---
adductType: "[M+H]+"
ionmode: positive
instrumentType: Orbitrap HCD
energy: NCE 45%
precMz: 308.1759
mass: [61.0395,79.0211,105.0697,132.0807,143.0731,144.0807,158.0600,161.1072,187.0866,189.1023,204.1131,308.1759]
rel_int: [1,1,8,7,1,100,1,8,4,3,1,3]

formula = C19H21N3O
smiles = CC(NC(=O)N1CCC2Cc3ncccc3C21)c1ccccc1
